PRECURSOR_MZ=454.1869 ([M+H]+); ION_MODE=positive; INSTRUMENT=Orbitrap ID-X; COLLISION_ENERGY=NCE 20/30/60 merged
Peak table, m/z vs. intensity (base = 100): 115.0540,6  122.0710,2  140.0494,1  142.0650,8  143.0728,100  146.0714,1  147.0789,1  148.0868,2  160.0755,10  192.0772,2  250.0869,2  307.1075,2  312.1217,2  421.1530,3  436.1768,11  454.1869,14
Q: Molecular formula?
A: C26H23N5O3
Q: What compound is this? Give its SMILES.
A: COc1ccc(NC(=O)c2cc(C)nc3cc(C)nn23)cc1OCc1ccc2ccccc2n1
